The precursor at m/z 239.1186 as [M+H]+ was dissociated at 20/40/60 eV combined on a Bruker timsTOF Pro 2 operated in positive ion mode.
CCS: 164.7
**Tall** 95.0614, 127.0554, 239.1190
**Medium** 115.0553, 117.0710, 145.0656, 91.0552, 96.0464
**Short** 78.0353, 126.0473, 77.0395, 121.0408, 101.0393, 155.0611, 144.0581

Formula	C15H14N2O
Smiles	O=C(Nc1ccncc1)C1CC1c1ccccc1
